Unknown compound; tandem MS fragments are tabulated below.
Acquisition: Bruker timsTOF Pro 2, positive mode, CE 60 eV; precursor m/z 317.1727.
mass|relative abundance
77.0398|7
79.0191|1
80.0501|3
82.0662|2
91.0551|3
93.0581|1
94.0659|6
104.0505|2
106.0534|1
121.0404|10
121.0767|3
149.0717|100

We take [M+H]+, so the intact neutral weighs 317.1727 - 1.0073 = 316.1654 Da.
Accurate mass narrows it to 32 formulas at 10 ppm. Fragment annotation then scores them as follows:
C12H21FN6O3 -1.6 ppm, 100%
C15H20N6O2 +2.1 ppm, 100%
C10H21ClN10 +4.8 ppm, 100%
Both C15H20N6O2 and C10H21ClN10 annotate the same product ions, yet the formula is C15H20N6O2 (+2.1 ppm, RDBE 9).
Subformula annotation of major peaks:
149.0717 C8H9N2O+, loss of C7H12N4O
121.0404 C6H5N2O+, loss of C9H16N4O
80.0501 C5H6N+, loss of C10H15N5O2
Observed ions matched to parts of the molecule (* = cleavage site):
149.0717 *C(=O)c1[nH]nc2c1CCCC2
Output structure O=C(c1[nH]nc2c1CCCC2)N1CCC(O)(Cn2ccnn2)C1, formula C15H20N6O2.
This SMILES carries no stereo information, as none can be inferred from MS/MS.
